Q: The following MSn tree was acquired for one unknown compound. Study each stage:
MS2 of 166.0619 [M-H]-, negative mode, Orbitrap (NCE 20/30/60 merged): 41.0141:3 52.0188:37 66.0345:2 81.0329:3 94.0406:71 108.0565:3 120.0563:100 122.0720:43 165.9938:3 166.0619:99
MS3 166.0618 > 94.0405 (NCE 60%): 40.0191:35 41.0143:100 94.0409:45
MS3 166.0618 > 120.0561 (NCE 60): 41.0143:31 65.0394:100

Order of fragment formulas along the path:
C7H8N3O2- -(C3H4O2)-> C4H4N3-
C7H8N3O2- -(CH2O2)-> C6H6N3-
1. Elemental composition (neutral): C7H9N3O2
2. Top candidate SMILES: O=C(O)C1CCCc2ncnn21
